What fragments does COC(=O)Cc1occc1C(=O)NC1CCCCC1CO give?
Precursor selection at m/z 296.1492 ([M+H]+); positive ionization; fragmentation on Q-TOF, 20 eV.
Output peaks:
{95.086, 15%} C7H11+
{112.113, 15%} C7H14N+
{130.123, 17%} C7H16NO+
{139.040, 100%} C7H7O3+
{167.034, 82%} C8H7O4+
{264.123, 58%} C14H18NO4+
{278.138, 19%} C15H20NO4+
{296.150, 99%} C15H22NO5+
Ion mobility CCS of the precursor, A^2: 167.5
